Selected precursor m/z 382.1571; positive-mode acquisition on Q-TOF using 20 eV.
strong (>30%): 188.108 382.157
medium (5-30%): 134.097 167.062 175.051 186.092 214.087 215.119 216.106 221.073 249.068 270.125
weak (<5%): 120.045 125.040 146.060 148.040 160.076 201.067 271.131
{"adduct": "[M+H]+", "candidate_formulas": "C21H20FN3O3 (+2.5 ppm), C13H21F6N3O3 (+2.9 ppm), C17H26ClF2NO4 (-5.3 ppm); 96 CHNOPSFCl formulas within 10 ppm", "formula": "C21H20FN3O3", "precursor_ion": "C21H21FN3O3+", "rdbe": "13", "smiles": "CCc1ccc(N2CC(c3nc(COc4ccccc4F)no3)CC2=O)cc1"}
